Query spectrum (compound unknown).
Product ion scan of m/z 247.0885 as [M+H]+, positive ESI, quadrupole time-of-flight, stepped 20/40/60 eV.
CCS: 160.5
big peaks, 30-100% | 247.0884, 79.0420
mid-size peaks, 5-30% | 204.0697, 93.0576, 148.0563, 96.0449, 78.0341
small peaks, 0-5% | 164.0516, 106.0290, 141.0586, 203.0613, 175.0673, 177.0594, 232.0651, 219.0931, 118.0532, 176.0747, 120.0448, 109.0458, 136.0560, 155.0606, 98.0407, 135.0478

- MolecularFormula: C13H11FN2O2
- SMILES: COc1cc(NC(=O)c2ccncc2)ccc1F
